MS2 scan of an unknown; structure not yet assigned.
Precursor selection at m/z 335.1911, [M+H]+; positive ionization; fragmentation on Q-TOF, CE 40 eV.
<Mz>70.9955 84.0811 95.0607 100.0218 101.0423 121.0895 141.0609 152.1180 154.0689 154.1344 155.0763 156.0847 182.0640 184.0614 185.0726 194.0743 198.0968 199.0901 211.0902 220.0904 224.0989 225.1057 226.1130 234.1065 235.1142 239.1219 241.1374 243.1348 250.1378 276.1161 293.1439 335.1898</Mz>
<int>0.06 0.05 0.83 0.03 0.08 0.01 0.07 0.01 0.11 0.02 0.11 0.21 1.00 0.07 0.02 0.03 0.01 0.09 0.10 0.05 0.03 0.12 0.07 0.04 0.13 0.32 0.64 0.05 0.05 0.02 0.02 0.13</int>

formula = C17H26N4OS
smiles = Cc1nc(C(C)(C)C)sc1C(=O)N(Cc1cnn(C)c1)C(C)C
name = 2-tert-butyl-4-methyl-N-[(1-methyl-1H-pyrazol-4-yl)methyl]-N-(propan-2-yl)-1,3-thiazole-5-carboxamide
